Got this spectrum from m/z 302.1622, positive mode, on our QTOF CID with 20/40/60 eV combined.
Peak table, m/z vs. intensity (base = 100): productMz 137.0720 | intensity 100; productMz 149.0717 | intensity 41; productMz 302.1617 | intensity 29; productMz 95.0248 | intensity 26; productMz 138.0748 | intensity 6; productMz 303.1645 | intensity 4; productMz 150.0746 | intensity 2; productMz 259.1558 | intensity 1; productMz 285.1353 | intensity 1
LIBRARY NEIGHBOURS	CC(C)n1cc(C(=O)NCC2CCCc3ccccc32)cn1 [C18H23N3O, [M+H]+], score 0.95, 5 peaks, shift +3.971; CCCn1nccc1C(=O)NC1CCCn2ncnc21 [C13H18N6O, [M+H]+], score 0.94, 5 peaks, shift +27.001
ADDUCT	[M+H]+
FORMULA	C15H19N5O2
SMILES	O=C(NCc1cc2n(n1)CCCO2)c1cnn(C2CCC2)c1
